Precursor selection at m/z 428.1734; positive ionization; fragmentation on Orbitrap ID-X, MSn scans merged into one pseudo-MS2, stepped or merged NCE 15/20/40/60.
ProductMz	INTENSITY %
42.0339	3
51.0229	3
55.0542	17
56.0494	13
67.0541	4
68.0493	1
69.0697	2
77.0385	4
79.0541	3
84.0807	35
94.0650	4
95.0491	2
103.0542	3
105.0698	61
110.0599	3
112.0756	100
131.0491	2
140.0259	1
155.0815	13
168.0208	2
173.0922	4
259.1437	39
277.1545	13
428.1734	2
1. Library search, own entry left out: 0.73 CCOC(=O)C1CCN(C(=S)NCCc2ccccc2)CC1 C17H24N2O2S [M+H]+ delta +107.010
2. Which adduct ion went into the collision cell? [M+H]+
3. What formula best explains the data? C23H26ClN3O3
4. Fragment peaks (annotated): 259.1437 C15H19N2O2+; 112.0756 C6H10NO+; 105.0698 C8H9+
5. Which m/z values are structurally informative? 84.0807 = tetrahydropyridinium (piperidine type); 77.0385 = phenyl
6. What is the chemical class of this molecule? Organoheterocyclic compounds / Benzoxazines
7. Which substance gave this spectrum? 1-(6-CHLORO-3,4-DIHYDRO-2H-1,4-BENZOXAZINE-4-CARBONYL)-N-(1-PHENYLETHYL)PIPERIDINE-4-CARBOXAMIDE
8. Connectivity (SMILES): CC(NC(=O)C1CCN(C(=O)N2CCOc3ccc(Cl)cc32)CC1)c1ccccc1
